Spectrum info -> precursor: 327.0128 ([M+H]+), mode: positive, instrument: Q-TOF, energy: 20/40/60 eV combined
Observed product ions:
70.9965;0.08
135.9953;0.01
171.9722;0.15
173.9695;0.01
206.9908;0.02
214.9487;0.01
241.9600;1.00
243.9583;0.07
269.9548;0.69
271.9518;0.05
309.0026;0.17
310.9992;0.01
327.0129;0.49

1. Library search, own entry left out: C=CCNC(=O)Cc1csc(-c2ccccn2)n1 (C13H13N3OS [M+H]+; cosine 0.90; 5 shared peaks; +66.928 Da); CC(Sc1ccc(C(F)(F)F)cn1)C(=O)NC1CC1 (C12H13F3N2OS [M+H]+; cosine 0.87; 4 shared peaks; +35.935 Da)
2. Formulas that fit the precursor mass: C14H12Cl2N2OS (+2.4 ppm), C11H10Cl2F2N2O3 (+5.7 ppm), C11H16Cl2N2OS2 (-7.9 ppm), C11H8Cl2N6O2 (-9.4 ppm); 112 CHNOPSFCl formulas within 10 ppm
3. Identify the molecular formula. C14H12Cl2N2OS
4. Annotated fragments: 309.0026 C14H11Cl2N2S+, 269.9548 C11H6Cl2NOS+, 241.9600 C10H6Cl2NS+
5. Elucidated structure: O=C(Cc1csc(-c2ccc(Cl)cc2Cl)n1)NC1CC1
